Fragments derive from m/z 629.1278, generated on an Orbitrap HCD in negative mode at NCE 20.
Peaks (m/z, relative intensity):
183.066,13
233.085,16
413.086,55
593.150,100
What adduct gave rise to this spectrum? [M+Cl]-
Assigned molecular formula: C27H30O15
Best-matching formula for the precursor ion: C27H30ClO15-
Structural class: Flavonoids / Flavonoid glycosides
Biosynthetic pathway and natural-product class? Shikimates and Phenylpropanoids > Flavonoids
Groups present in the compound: phenol; alcohol; benzene ring
Give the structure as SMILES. O=c1cc(-c2ccc(O)cc2)oc2c(C3OC(CO)C(O)C(O)C3O)c(O)c(C3OC(CO)C(O)C(O)C3O)c(O)c12
What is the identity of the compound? Vicenin 2
Occurs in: Passiflora incarnata, Citrus reticulata, Citrus deliciosa, among others
